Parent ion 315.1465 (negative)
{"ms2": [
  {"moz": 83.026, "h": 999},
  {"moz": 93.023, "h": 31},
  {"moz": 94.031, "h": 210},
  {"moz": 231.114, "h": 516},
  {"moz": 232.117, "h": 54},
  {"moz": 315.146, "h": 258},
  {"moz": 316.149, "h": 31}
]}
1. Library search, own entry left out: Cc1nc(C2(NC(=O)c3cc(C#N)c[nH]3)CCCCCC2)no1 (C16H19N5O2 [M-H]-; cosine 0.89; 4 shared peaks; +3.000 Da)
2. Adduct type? [M-H]-
3. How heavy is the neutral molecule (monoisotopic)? 316.1535
4. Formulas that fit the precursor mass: C16H20N4O3 (+0.7 ppm), C12H25FO8 (+1.4 ppm), C16H23ClF2N2 (+6.3 ppm); 38 CHNOPSFCl formulas within 10 ppm
5. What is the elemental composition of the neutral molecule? C16H20N4O3
6. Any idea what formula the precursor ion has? C16H19N4O3-
7. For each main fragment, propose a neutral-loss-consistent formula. 231.114 C13H15N2O2-; 94.031 C5H4NO-; 83.026 C3H3N2O-
8. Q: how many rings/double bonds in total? 9
9. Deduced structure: Cc1nc(C2(NC(=O)c3ccc(O)nc3)CCCCCC2)no1
10. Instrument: Bruker timsTOF Pro 2
11. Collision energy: stepped 20/40/60 eV
12. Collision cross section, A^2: 185.5
